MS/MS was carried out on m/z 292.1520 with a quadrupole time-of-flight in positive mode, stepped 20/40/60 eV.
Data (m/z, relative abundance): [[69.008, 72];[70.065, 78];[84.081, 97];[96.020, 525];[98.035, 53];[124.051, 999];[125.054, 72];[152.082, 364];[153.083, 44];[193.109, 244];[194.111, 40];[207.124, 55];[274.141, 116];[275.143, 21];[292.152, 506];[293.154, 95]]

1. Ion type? [M+H]+
2. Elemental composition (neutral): C12H17N7O2
3. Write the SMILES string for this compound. C1CCCC(c2nc(=O)[nH][nH]2)N1C(=O)c1cnn(CC)n1
